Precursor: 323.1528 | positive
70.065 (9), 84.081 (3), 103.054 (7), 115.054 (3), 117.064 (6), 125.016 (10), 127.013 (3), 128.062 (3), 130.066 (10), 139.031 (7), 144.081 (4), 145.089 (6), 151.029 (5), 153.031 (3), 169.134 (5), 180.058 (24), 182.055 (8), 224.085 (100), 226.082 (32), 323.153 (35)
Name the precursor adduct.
[M+H]+
What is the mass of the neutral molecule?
322.1448
Give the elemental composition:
C17H23ClN2O2
Annotated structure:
CC(C(=O)N1CCCC1)N1CCOC(c2ccc(Cl)cc2)C1
Which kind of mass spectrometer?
Bruker timsTOF Pro 2
Energy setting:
20/40/60 eV combined
CCS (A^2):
180.4
